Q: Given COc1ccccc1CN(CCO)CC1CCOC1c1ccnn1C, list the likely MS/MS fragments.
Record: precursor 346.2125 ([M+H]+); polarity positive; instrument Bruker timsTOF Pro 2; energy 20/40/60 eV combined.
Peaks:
91.055:902 93.071:88 121.066:999 194.119:117 273.160:418 346.213:451
Ion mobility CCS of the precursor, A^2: 176.8
